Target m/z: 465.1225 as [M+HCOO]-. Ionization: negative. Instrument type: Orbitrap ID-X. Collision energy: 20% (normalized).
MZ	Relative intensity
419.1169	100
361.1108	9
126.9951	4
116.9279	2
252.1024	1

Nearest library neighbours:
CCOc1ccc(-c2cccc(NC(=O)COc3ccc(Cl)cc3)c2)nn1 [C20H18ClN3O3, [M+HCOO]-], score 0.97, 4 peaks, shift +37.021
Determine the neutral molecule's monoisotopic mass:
420.1241
Formula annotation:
C24H21ClN2O3
Losses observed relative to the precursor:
CH2O2 (formic acid from the adduct) to 419.1169
Functional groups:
amide, benzene ring, aryl chloride
Tentative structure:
O=C(COc1ccc(Cl)cc1)Nc1ccc2c(c1)N(C(=O)c1ccccc1)CCC2
